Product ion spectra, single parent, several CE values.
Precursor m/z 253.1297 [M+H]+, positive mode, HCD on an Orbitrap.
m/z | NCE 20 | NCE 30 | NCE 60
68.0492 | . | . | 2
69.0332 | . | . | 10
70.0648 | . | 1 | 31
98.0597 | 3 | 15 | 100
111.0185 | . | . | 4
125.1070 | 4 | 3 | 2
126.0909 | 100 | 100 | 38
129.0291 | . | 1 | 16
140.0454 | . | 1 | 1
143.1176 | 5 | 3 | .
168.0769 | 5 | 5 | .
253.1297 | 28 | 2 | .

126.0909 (C7H12NO+) rules the low-energy spectrum, and 98.0597 (C5H8NO+) rules the high-energy one.
Formula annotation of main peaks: 126.0909 C7H12NO+; 98.0597 C5H8NO+; 70.0648 C4H8N+; 69.0332 C4H5O+
Elemental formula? C11H16N4O3
Structure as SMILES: C(CCN1CCCC1=O)NC(=O)C1=NNC(=O)C1
